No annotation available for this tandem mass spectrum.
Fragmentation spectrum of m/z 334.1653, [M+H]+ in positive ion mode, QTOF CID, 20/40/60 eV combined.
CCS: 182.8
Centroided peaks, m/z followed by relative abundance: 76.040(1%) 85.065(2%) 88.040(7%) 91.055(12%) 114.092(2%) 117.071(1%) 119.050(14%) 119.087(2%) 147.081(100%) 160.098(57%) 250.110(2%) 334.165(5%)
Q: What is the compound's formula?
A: C18H23NO5
Q: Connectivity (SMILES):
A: C1(N(CC(=O)O)C(=O)Cc2ccc3c(c2)CCCO3)CCOCC1
Q: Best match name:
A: 2-[2-(3,4-dihydro-2H-1-benzopyran-6-yl)-N-(oxan-4-yl)acetamido]acetic acid
